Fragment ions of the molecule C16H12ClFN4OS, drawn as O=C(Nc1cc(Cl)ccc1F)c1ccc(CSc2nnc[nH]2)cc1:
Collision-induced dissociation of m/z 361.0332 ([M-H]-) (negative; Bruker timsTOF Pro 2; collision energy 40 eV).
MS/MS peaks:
70.983|9%, 98.990|100%, 99.997|7% "C2H2N3S-"
